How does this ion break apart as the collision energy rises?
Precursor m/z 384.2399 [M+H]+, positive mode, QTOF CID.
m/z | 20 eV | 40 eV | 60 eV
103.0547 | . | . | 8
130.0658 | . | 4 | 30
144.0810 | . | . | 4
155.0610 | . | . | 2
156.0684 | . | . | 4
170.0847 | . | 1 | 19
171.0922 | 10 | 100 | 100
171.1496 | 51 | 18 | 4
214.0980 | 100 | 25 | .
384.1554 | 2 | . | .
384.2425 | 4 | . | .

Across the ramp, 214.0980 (C12H12N3O+) is the base peak at the low end and 171.0922 (C11H11N2+) at the high end.
{"fragments": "214.0980 C12H12N3O+, 171.1496 C9H19N2O+, 171.0922 C11H11N2+, 170.0847 C11H10N2+", "formula": "C21H29N5O2", "smiles": "Cn1ccnc1C(NC(=O)N1CCN(CC2CCCO2)CC1)c1ccccc1"}
